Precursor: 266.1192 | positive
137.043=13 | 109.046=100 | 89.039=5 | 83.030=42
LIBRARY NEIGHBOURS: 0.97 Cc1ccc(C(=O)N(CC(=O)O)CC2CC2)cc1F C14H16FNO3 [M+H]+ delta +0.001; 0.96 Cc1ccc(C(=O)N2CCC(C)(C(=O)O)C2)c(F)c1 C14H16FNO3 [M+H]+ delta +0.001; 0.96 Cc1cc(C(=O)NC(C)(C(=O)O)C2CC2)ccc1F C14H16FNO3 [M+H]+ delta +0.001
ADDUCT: [M+H]+
CANDIDATE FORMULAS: C14H16FNO3 (+1.9 ppm), C9H20ClN5S (-3.3 ppm), C9H17ClFN5O (+5.1 ppm); 17 CHNOPSFCl formulas within 10 ppm
FORMULA: C14H16FNO3
FRAGMENTS: 109.046 C7H6F+
DIAGNOSTIC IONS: 109.046 = fluorobenzyl
SMILES: Cc1ccc(C(=O)N2CCC(C)(C(=O)O)C2)cc1F
INSTRUMENT: Bruker timsTOF Pro 2
COLLISION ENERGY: 60 eV
CCS: 158.7
